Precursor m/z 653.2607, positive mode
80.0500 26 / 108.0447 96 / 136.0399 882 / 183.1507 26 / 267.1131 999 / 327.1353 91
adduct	[2M+H]+
neutral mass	326.1267
formula	C18H18N2O4
precursor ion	C36H37N4O8+
groups	ester; amide; methoxy; benzene ring; pyridine
smiles	COC(=O)C1c2ccccc2CCN1C(=O)c1ccn(C)c(=O)c1
instrument	Bruker timsTOF Pro 2
collision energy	60 eV
ccs	250.9
